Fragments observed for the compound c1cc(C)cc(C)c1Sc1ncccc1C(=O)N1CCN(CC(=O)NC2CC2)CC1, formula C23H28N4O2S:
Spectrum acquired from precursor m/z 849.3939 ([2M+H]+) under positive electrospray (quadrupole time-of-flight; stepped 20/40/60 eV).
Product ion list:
+++ (30-100%): 425.201 [C23H29N4O2S+]. ++ (5-30%): 184.147 / 340.148 [C19H22N3OS+].
